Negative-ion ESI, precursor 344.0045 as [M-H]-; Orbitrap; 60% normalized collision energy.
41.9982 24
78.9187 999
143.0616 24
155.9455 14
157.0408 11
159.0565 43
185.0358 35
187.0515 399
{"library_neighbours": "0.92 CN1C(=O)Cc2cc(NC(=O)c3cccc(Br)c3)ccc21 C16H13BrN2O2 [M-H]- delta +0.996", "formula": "C15H12BrN3O2", "diagnostic_ions": "78.9187 = bromide, 41.9982 = cyanate", "smiles": "O=C1CCc2cc(NC(=O)c3cncc(Br)c3)ccc2N1", "name": "5-BROMO-N-(2-OXO-1,2,3,4-TETRAHYDROQUINOLIN-6-YL)PYRIDINE-3-CARBOXAMIDE"}
